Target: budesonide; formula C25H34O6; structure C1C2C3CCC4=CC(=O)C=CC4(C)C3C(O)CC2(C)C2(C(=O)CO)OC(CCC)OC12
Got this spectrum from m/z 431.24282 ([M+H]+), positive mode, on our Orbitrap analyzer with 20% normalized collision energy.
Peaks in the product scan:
m/z;intensità
147.08026;1.000
171.08046;0.404
173.09607;0.806
225.12756;0.431
263.14307;0.375
277.15930;0.361
323.16510;0.569
413.23389;0.436
